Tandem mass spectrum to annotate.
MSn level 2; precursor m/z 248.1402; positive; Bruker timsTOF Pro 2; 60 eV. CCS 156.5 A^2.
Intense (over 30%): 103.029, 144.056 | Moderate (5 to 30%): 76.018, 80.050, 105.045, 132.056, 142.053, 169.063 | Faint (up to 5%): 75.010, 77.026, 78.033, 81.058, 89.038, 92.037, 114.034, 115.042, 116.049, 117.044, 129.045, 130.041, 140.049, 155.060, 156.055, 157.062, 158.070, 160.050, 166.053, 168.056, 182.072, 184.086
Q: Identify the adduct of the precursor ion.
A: [M+H]+
Q: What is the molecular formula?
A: C13H17N3O2
Q: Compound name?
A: 2-[(2S,4S)-4-methoxy-2-(methoxymethyl)pyrrolidin-1-yl]pyridine-4-carbonitrile
Q: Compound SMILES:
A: COCC1CC(OC)CN1c1cc(C#N)ccn1
